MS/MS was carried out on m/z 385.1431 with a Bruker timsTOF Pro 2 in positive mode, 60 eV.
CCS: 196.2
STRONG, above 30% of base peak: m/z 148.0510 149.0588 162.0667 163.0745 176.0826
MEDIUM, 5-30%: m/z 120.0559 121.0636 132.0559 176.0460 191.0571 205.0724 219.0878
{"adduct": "[M+H]+", "neutral_mass": "384.1353", "formula": "C20H21ClN4O2", "smiles": "c1(C(=O)N2CCC(c3ccc(Cl)cc3)C2(C)C)cc(=O)[nH]c2ncn(C)c12"}
